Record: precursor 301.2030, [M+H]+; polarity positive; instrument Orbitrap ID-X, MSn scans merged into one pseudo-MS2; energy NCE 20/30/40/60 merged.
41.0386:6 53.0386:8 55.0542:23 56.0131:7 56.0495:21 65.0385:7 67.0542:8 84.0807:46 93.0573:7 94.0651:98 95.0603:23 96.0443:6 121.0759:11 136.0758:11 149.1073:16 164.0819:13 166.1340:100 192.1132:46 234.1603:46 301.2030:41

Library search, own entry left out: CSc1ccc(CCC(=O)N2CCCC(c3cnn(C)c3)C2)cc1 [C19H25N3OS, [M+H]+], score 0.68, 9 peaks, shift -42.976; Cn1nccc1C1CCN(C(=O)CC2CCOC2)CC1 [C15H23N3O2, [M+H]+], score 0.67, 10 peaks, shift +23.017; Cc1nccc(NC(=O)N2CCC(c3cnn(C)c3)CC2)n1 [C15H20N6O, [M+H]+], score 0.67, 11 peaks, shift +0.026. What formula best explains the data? C17H24N4O. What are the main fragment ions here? 166.1340 C9H16N3+; 94.0651 C6H8N+; 84.0807 C5H10N+. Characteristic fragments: 84.0807 = tetrahydropyridinium (piperidine type). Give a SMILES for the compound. CC(CC(=O)N1CCC(c2ccnn2C)CC1)n1cccc1.
